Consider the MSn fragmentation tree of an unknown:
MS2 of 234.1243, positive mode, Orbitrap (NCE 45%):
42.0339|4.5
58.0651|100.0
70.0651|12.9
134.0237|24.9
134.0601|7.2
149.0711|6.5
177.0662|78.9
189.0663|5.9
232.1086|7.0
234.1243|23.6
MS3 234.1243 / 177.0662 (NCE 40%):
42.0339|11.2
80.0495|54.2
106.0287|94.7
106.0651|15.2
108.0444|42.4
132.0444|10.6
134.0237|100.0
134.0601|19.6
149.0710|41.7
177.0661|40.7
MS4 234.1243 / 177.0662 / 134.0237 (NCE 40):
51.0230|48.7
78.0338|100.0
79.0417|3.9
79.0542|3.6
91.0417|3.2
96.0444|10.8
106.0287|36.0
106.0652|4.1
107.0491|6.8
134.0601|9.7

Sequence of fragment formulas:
C12H16N3O2+, minus C3H7N gives C9H9N2O2+, minus C2H5N gives C7H4NO2+
{"adduct": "[M+H]+", "formula": "C12H15N3O2", "smiles": "C1CN(c2cccc3[nH]c(=O)oc23)CCN1C", "name": "Pardoprunox"}
